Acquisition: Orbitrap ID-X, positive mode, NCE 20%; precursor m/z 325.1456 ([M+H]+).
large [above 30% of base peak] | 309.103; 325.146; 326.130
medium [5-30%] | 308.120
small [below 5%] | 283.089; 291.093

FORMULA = C18H17FN4O
SMILES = NC(=O)c1cccc2[nH]c(-c3ccc(C4CCCN4)cc3F)nc12
